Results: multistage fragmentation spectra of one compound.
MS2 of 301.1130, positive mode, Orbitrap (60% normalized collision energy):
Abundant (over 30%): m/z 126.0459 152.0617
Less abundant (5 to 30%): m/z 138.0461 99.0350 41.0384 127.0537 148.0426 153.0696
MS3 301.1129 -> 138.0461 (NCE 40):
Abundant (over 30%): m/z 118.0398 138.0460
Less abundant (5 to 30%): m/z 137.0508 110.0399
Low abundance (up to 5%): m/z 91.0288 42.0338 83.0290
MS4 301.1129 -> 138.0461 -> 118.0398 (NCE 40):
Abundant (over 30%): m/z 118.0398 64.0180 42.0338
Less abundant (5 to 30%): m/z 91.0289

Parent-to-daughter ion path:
C12H18FN4O2S+ -(C6H13NO2S)-> C6H5FN3+ -(FH)-> C6H4N3+
Question: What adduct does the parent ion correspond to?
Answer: [M+H]+
Question: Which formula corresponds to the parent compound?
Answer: C12H17FN4O2S
Question: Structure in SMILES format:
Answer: n1cnc(N2CC(CN(C)S(=O)(=O)C3CC3)C2)c(F)c1
